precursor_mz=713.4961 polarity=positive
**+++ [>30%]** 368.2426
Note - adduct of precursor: [2M+Na]+. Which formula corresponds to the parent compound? C19H31N5O. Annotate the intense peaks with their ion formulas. 368.2426 C19H31N5NaO+. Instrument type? Bruker timsTOF Pro 2. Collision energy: stepped 20/40/60 eV. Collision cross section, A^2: 272.3.
